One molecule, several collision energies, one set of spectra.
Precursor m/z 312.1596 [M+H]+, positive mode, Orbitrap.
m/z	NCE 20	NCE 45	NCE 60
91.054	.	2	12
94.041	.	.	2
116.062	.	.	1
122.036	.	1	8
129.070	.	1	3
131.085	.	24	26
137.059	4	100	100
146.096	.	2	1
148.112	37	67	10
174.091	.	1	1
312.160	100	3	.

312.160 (C19H22NO3+) rules the low-energy spectrum, and 137.059 (C8H9O2+) rules the high-energy one.
Formula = C19H21NO3
Smiles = COc1cc(CC(=O)N2CCC(c3ccccc3)C2)ccc1O
